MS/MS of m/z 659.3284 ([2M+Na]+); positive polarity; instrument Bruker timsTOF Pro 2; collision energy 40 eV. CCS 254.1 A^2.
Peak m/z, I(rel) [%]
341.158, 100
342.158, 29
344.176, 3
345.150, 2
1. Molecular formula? C16H22N4O3
2. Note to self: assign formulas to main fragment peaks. 341.158 C16H22N4NaO3+
